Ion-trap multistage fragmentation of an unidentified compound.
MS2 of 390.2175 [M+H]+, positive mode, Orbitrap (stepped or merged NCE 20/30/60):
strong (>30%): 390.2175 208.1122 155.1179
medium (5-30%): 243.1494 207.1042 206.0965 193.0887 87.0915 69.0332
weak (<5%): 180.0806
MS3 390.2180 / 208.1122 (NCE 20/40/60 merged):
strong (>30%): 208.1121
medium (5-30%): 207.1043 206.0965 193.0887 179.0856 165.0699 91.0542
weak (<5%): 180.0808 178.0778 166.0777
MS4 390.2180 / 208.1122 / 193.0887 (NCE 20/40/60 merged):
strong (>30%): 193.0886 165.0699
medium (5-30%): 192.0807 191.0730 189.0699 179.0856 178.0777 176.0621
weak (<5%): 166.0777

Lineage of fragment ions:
C24H28N3O2+, minus C9H14N2O2 gives C15H14N+, minus CH3 gives C14H11N+
1. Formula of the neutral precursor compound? C24H27N3O2
2. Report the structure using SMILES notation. O=C(C1CC1)N1CCN(C(=O)C(c2ccccc2)N2CCc3ccccc32)CC1
